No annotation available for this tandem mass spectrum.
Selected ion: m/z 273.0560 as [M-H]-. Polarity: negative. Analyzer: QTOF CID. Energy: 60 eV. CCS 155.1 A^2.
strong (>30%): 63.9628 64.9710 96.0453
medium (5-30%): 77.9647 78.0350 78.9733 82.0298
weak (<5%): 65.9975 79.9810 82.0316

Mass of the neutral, [M-H]- basis: 273.0560 + 1.0073 = 274.0633 Da
Mass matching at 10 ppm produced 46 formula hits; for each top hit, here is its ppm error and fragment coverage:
C7H15FN2O6S -0.8 ppm, 95%
C10H14N2O5S +3.4 ppm, 100%
C8H11FN6O2S -5.6 ppm, 100%
C9H15N4O2PS -7.5 ppm, 100%
Rather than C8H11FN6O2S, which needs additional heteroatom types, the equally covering C10H14N2O5S is selected (+3.4 ppm, RDBE 5).
Breaking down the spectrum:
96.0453 C5H6NO-, loss of C5H7NO4S
82.0298 C4H4NO-, loss of C6H9NO4S
79.9810 H2NO2S-, loss of C10H11NO3
78.9733 HNO2S-, loss of C10H12NO3
78.0350 C5H4N-, loss of C5H9NO5S
77.9647 NO2S-, loss of C10H13NO3
65.9975 C3NO-, loss of C7H13NO4S
64.9710 HO2S-, loss of C10H12N2O3
63.9628 O2S-, loss of C10H13N2O3
Structure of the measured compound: 1-[(3,5-dimethyl-1,2-oxazol-4-yl)sulfonyl]pyrrolidine-3-carboxylic acid, C10H14N2O5S, Cc1noc(C)c1S(=O)(=O)N1CCC(C(=O)O)C1.
